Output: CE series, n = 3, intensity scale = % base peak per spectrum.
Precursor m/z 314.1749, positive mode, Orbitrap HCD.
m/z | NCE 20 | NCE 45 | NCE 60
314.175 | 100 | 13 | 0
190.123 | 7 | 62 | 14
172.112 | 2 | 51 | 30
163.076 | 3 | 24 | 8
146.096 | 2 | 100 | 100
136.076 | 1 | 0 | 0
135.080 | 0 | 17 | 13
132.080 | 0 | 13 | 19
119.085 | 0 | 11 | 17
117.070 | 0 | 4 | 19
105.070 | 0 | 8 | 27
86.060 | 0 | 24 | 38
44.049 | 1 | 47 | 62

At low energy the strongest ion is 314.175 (C19H24NO3+), but at high energy 146.096 (C10H12N+) outgrows it.
- What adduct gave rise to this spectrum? [M+H]+
- Which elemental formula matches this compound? C19H23NO3
- SMILES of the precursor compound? COc1cccc(OCC(O)CN2CCc3ccccc3C2)c1
